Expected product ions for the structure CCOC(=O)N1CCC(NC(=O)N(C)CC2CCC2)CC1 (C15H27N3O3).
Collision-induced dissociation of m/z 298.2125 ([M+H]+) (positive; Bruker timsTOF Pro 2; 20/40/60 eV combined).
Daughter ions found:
over 30% | 100.112 [C6H14N+] 126.092 [C7H12NO+] 199.108 [C9H15N2O3+] 252.171 [C13H22N3O2+] 298.213 [C15H28N3O3+]
5 to 30% | 69.070 [C5H9+] 84.081 [C5H10N+] 127.088 [C6H11N2O+] 128.071 [C6H10NO2+] 153.067 [C7H9N2O2+] 155.118 [C8H15N2O+] 156.102 [C8H14NO2+]
up to 5% | 112.112 [C7H14N+] 143.118 [C7H15N2O+]
Ion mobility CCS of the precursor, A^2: 173.0
